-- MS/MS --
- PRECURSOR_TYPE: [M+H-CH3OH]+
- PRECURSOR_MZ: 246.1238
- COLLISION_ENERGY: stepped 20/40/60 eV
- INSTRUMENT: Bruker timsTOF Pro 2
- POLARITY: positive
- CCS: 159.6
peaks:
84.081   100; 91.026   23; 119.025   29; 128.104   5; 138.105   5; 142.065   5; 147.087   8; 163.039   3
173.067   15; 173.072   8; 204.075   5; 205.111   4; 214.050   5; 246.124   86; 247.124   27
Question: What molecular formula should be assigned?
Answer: C14H19N3O3
Question: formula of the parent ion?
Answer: C13H16N3O2+
Question: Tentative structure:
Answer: COCC1CN(C(=O)c2cc(C#N)c[nH]2)CC(C)(C)O1
